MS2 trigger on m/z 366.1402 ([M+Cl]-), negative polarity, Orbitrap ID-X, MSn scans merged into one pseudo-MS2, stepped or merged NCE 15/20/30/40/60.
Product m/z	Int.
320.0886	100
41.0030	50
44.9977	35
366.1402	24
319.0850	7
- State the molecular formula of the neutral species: C15H23F2N3O3
- Formula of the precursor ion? C15H23ClF2N3O3-
- Peak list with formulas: 41.0030 C2HO-
- Proposed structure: CNC(=O)C12CCOCC1CN(C(=O)NC1CCC(F)(F)C1)C2
